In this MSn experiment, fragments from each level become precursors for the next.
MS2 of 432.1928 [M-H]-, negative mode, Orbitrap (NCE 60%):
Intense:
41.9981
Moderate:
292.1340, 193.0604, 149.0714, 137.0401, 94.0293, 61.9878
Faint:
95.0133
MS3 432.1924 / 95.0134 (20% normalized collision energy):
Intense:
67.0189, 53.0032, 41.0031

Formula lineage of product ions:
C25H26N3O4-, minus C20H23N3O2 gives C5H3O2-
- Anyone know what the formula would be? C25H27N3O4
- Best-matching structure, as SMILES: C1(=O)NC(=O)NC12CCC(C(=O)NCc1ccc(-c3ccc4c(c3)CC(C)O4)cc1)CC2
